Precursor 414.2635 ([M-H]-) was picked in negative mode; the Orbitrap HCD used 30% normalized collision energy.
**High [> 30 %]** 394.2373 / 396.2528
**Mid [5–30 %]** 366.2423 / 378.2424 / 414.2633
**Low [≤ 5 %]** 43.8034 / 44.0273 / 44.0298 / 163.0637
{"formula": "C25H37NO4", "fragments": "396.2528 C25H34NO3-; 378.2424 C25H32NO2-; 366.2423 C24H32NO2-", "neutral_losses": "H2O (water) to 396.2528, H4O2 (two waters) to 378.2424", "smiles": "OCc1cc(C(O)CNCCCCCCOCCCCc2ccccc2)ccc1O", "name": "salmeterol"}
